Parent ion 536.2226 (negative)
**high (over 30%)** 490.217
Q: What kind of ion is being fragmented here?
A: [M+HCOO]-
Q: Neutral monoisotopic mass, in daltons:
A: 491.2243
Q: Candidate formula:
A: C28H33N3O3S
Q: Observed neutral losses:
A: CH2O2 (formic acid from the adduct) to 490.217
Q: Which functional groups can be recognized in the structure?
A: amide, aniline nitrogen, sulfonamide, benzene ring, piperazine
Q: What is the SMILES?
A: c1cccc(N2CCN(C(=O)c3ccc(CNS(=O)(=O)c4ccc(C(C)(C)C)cc4)cc3)CC2)c1
Q: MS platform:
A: Orbitrap ID-X
Q: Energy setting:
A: NCE 15
